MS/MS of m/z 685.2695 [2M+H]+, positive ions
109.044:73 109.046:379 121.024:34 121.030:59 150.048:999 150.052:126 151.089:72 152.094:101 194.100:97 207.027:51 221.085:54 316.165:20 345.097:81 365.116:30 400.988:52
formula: C15H17F3N4O2
groups: urea; benzene ring; aryl fluoride
smiles: CC(C)(CNC(=O)NCc1nc(C(F)F)no1)c1ccc(F)cc1
instrument: Bruker timsTOF Pro 2
collision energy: 60 eV
ccs: 243.5
